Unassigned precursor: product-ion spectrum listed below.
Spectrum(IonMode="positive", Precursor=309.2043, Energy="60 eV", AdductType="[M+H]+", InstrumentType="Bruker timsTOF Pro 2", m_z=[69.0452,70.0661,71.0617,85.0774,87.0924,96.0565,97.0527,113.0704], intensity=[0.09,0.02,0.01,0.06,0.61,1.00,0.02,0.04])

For [M+H]+ the neutral molecule weighs 309.2043 - 1.0073 = 308.1970.
18 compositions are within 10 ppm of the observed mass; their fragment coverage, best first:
C11H25FN6O3 -0.6 ppm, 100%
C12H29N4O3P -2.3 ppm, 100%
C14H24N6O2 +3.1 ppm, 100%
C9H22F2N10 -8.7 ppm, 100%
C19H24N4 -10.0 ppm, 98%
Equally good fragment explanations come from C14H24N6O2 and C9H22F2N10. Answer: C14H24N6O2, with +3.1 ppm error and RDBE 6.
Product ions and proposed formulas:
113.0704 C5H9N2O+, loss of C9H16N4O
96.0565 C4H6N3+, loss of C10H19N3O2
87.0924 C4H11N2+, loss of C10H14N4O2
85.0774 C4H9N2+, loss of C10H16N4O2
69.0452 C3H5N2+, loss of C11H20N4O2
Compound: Cn1cnc(CNC(=O)N2CCN(C(=O)C(C)(C)C)CC2)n1; Formula: C14H24N6O2
